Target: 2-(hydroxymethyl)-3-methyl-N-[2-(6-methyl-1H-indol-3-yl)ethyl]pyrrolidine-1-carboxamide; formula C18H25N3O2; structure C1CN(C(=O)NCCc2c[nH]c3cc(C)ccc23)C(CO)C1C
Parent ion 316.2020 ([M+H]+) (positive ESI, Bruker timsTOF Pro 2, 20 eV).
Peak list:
picco 98.097: 2.3 "C6H12N+", picco 99.081: 3.1 "C6H11O+", picco 116.108: 58.0 "C6H14NO+", picco 142.087: 22.7 "C7H12NO2+", picco 158.097: 100.0 "C11H12N+", picco 175.124: 7.3 "C11H15N2+", picco 201.103: 7.3 "C12H13N2O+", picco 316.203: 53.9 "C18H26N3O2+".
